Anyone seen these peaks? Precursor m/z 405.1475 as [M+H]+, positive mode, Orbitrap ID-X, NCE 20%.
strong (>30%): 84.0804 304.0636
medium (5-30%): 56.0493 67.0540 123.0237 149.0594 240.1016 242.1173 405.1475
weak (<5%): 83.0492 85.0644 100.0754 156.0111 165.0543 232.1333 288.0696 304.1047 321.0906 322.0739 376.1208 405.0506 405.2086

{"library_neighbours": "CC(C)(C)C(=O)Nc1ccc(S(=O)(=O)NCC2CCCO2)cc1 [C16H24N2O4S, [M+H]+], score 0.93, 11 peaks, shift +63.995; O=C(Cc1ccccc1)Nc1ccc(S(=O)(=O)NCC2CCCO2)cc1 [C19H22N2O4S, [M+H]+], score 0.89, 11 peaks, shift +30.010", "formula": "C20H24N2O5S", "fragments": "304.0636 C15H14NO4S+, 242.1173 C15H16NO2+, 149.0594 C9H9O2+, 84.0804 C5H10N+, 56.0493 C3H6N+", "smiles": "CCOc1cccc(C(=O)Nc2ccc(S(=O)(=O)NCC3CCCO3)cc2)c1", "name": "3-ethoxy-N-(4-{[(tetrahydro-2-furanylmethyl)amino]sulfonyl}phenyl)benzamide"}
